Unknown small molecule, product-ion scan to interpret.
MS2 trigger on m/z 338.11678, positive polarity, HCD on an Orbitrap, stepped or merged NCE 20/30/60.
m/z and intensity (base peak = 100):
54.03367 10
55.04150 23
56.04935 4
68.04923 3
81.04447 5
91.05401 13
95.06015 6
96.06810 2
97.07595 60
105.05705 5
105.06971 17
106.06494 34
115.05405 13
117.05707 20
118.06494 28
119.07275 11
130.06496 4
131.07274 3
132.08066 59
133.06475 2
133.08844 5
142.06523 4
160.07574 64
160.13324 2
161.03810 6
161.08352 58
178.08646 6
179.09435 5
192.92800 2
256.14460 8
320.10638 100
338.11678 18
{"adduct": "[M+H]+", "formula": "C15H19N3O4S", "smiles": "O=S(=O)(Nc1ccc(CCCC(=O)O)cc1)c1c(C)cnn1C"}
